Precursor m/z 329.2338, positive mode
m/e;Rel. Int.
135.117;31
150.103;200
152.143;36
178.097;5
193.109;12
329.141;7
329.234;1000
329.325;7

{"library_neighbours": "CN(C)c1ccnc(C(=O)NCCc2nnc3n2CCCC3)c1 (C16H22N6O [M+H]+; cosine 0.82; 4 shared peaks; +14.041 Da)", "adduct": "[M+H]+", "neutral_mass": "328.2263", "formula": "C19H28N4O", "smiles": "O=C(CN1CCCC1c1ccn[nH]1)NC1C2CC3CC(C2)CC1C3", "instrument": "Orbitrap ID-X", "collision_energy": "NCE 20%"}
